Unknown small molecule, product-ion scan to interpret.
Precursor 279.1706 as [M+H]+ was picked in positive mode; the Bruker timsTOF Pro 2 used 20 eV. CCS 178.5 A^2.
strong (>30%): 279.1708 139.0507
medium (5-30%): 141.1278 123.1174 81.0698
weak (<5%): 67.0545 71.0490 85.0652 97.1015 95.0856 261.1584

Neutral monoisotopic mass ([M+H]+): 279.1706 - 1.0073 = 278.1633 Da
Entry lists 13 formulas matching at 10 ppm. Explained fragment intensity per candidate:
C15H22N2O3 +1.0 ppm, 99%
C10H23ClN6O +4.1 ppm, 99%
C9H23N6O2P +4.7 ppm, 48%
C13H21F3N2O +9.8 ppm, 48%
Tie-break: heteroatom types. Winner C15H22N2O3 (+1.0 ppm, RDBE 6); runner-up C10H23ClN6O needs more element kinds.
Reading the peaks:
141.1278 C9H17O+, loss of C6H6N2O2
139.0507 C6H7N2O2+, loss of C9H16O
123.1174 C9H15+, loss of C6H8N2O3
81.0698 C6H9+, loss of C9H14N2O3
Confirmed: CC(C)CC1OCCCC1NC(=O)c1cc[nH]c(=O)c1 (C15H22N2O3).
Stereochemistry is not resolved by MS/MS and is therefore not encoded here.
